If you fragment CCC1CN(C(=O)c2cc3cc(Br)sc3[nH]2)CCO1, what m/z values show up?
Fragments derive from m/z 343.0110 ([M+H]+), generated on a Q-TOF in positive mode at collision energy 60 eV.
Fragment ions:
+++ over 30% | 120.9985	172.9061	199.9171	227.9121
++ 5 to 30% | 93.9880	116.1074	119.9908	148.9935
